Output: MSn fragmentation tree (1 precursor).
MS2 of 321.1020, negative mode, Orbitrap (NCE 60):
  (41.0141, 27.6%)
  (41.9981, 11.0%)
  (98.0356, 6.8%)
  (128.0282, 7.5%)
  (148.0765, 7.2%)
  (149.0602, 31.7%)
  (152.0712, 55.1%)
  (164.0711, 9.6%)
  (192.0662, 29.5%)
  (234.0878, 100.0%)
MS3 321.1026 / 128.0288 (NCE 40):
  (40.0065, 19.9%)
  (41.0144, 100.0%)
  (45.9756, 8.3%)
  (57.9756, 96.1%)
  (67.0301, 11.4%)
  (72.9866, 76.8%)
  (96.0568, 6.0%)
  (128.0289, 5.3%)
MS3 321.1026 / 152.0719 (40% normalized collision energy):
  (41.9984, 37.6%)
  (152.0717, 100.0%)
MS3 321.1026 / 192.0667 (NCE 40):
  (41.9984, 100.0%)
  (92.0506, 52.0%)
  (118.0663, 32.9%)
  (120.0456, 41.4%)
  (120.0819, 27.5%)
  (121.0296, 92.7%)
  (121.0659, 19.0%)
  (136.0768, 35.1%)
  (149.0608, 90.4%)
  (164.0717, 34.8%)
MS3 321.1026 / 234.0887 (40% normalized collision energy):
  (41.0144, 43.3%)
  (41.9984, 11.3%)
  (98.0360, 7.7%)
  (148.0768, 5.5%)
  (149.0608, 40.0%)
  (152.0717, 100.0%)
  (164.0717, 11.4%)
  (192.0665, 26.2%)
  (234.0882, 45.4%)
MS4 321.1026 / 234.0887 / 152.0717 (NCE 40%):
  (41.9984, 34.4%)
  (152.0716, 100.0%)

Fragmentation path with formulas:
C14H17N4O3S-, minus C10H11NO3 gives C4H6N3S-
C14H17N4O3S-, minus C6H7N3OS gives C8H10NO2-
C14H17N4O3S-, minus C4H7N3S gives C10H10NO3-
1. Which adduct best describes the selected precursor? [M-H]-
2. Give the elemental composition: C14H18N4O3S
3. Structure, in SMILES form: C1CCCC2C(=O)N(CC(=O)Nc3nnc(CC)s3)C(=O)C12
